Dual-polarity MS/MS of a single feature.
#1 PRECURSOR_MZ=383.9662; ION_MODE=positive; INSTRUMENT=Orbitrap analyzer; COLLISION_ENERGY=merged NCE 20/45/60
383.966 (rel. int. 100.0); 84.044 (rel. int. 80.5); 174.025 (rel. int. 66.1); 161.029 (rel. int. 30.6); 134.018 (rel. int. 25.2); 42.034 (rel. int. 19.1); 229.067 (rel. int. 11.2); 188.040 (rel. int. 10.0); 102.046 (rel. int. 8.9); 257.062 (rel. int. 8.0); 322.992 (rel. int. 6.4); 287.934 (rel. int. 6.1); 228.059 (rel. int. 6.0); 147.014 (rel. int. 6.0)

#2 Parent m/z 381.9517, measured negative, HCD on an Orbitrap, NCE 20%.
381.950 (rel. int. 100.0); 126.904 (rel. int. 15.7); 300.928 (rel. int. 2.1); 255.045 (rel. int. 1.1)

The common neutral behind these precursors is 382.9589 from 383.9662 as [M+H]+, 382.9590 from 381.9517 as [M-H]-.
formula	C13H10IN3OS
fragments	from the [M+H]+ precursor, 229.067 C12H11N3S+; 174.025 C9H6N2S+; 161.029 C9H7NS+; 84.044 C4H6NO+; 42.034 C2H4N+
smiles	c1(-c2csc(N3N=C(C)CC3=O)n2)ccc(I)cc1
